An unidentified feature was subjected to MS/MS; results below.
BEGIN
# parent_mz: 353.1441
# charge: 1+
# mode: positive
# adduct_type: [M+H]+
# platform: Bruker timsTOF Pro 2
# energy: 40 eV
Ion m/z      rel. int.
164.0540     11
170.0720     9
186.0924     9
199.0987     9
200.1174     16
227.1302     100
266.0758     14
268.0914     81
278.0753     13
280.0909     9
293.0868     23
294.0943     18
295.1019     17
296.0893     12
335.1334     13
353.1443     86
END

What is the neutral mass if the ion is [M+H]+? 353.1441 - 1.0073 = 352.1368 Da.
77 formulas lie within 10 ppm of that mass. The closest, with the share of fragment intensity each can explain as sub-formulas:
C19H20N4OS +3.0 ppm, 95%
C9H18F2N10OS +4.1 ppm, 97%
C17H22FN2O3P +4.6 ppm, 91%
Fragment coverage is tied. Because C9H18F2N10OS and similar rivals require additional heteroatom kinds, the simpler C19H20N4OS is chosen (+3.0 ppm; RDBE 12).
Fragment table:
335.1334 C19H19N4S+, loss of water (H2O)
296.0893 C16H14N3OS+, loss of C3H7N
295.1019 C16H15N4S+, loss of C3H6O
293.0868 C16H13N4S+, loss of C3H8O
278.0753 C16H12N3S+, loss of C3H9NO
227.1302 C13H15N4+, loss of C6H6OS
164.0540 C9H10NS+, loss of C10H11N3O
Which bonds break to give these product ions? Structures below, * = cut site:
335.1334 *C(C)CN(CC(*)c1ccsc1)c1cc(C)nc(-c2ccccn2)n1
295.1019 *C(CN(*)c1cc(C)nc(-c2ccccn2)n1)c1ccsc1
293.0868 *C(CN(*)c1cc(C)nc(-c2ccccn2)n1)c1ccsc1
227.1302 *C(C)CN(*)c1cc(C)nc(-c2ccccn2)n1
These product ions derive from Cc1cc(N2CC(C)OC(c3ccsc3)C2)nc(-c2ccccn2)n1, molecular formula C19H20N4OS.
